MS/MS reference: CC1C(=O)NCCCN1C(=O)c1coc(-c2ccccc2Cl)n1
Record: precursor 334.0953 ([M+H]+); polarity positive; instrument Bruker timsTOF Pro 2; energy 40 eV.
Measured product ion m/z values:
strong (>30%): 206.0009 263.0588
medium (5-30%): 84.0810 150.0112 178.0059 205.0171 224.0115 235.0277
weak (<5%): 130.0867 261.0668 334.0970
Collision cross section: 172.2
